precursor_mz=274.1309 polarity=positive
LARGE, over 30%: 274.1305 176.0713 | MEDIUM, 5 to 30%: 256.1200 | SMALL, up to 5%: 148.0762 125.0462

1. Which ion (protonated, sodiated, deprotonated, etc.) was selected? [M+H]+
2. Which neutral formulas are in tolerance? C11H20N3O3P (-2.2 ppm), C13H15N5O2 (+3.8 ppm), C10H19ClF3N3 (+6.1 ppm), C12H19NO6 (+8.7 ppm); 18 CHNOPSFCl formulas within 10 ppm
3. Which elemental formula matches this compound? C13H15N5O2
4. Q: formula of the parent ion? C13H16N5O2+
5. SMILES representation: CCC(=O)Nc1cccc(C(=O)Nc2ncnn2C)c1
6. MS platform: Bruker timsTOF Pro 2
7. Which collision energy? 20 eV
